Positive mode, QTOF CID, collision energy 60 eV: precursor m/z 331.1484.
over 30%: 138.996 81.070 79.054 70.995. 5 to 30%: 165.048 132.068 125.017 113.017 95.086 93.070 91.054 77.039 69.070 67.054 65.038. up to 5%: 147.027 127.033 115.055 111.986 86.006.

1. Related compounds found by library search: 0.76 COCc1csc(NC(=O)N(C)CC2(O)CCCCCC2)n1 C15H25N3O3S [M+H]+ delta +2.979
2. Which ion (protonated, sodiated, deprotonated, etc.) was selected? [M+H]+
3. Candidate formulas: C13H25F3N2S2 (0.0 ppm), C18H22N2O2S (+2.8 ppm), C10H26N4O4S2 (+4.8 ppm), C14H22N2O7 (-4.8 ppm), C23H22S (-9.4 ppm); 59 CHNOPSFCl formulas within 10 ppm
4. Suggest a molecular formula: C18H22N2O2S
5. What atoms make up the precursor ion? C18H23N2O2S+
6. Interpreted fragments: 138.996 C5H3N2OS+; 125.017 C5H5N2S+; 113.017 C4H5N2S+; 95.086 C7H11+; 91.054 C7H7+; 81.070 C6H9+; 79.054 C6H7+; 77.039 C6H5+
7. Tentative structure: C=CC(C)(CCOC)C(=O)Nc1nc(Cc2ccccc2)cs1
